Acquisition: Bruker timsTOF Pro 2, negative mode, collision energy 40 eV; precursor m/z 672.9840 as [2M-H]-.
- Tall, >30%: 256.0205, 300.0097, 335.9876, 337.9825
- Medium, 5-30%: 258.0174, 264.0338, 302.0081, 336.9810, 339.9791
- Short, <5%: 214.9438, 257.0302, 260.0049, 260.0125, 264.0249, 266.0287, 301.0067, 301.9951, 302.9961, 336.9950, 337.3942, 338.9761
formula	C12H13Cl2NO4S
precursor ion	C24H25Cl4N2O8S2-
fragments	335.9876 C12H12Cl2NO4S-; 300.0097 C12H11ClNO4S-; 256.0205 C11H11ClNO2S-
smiles	O=C(O)CN(C(=O)c1cc(Cl)sc1Cl)C1CCOCC1
